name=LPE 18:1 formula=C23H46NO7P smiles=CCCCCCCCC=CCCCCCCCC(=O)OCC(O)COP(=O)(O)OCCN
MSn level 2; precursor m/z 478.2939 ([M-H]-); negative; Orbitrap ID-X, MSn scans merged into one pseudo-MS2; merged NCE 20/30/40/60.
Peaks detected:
mz_values = [281.248,78.959,478.293,196.037,140.012]
intensity_values = [100,9,8,5,2]
